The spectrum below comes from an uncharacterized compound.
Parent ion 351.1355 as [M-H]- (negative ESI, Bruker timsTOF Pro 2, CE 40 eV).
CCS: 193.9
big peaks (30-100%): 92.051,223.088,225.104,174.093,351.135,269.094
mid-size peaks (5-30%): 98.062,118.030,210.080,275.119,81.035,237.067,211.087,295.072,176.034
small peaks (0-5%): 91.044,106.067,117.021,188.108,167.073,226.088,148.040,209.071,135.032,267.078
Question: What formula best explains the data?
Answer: C20H20N2O4
Question: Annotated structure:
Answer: COC(=O)c1cccc(NC(=O)c2cccc(NC(=O)C3CC3C)c2)c1
